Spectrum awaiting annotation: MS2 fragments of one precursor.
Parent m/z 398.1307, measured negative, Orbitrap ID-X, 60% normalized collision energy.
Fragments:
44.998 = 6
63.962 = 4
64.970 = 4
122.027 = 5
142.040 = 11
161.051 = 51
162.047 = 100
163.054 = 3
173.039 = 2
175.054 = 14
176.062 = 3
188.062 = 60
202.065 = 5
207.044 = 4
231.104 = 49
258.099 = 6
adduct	[M+HCOO]-
formula	C15H20FN5O2S
smiles	CC(C)NS(=O)(=O)N1CCN(c2ncnc3c(F)cccc23)CC1
